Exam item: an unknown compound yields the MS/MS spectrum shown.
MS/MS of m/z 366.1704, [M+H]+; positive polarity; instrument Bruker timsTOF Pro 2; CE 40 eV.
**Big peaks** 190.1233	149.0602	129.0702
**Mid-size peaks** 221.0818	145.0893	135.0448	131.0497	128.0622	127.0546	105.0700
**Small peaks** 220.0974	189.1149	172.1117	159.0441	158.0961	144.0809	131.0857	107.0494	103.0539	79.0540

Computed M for [M+H]+: 366.1704 - 1.0073 = 365.1631
Exam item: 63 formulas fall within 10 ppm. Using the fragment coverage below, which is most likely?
C15H23N7O2S -0.7 ppm, 100%
C22H23NO4 +1.1 ppm, 100%
C19H24FNO5 -2.0 ppm, 100%
C17H24ClN5O2 +3.5 ppm, 95%
Candidate C22H23NO4 preferred (+1.1 ppm, RDBE 12); candidates such as C15H23N7O2S achieve the same coverage only with more heteroatom kinds.
Explained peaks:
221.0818 C12H13O4+, loss of C10H11N
190.1233 C12H16NO+, loss of C10H8O3
149.0602 C9H9O2+, loss of C13H15NO2
145.0893 C10H11N+, loss of C12H13O4
135.0448 C8H7O2+, loss of C14H17NO2
131.0497 C9H7O+, loss of C13H17NO3
129.0702 C10H9+, loss of C12H15NO4
128.0622 C10H8+, loss of C12H16NO4
105.0700 C8H9+, loss of C14H15NO4
Explained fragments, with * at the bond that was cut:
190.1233 *N1CCOC2(CCc3ccccc32)C1
149.0602 *CCc1ccc(C(=O)O)cc1
135.0448 *Cc1ccc(C(=O)O)cc1
129.0702 *CC1(*)CCc2ccccc21
Verdict: 4-(3-{2,3-dihydrospiro[indene-1,2'-morpholin]-4'-yl}-3-oxopropyl)benzoic acid, formula C22H23NO4, SMILES O=C(O)c1ccc(CCC(=O)N2CCOC3(CCc4ccccc43)C2)cc1.
Similar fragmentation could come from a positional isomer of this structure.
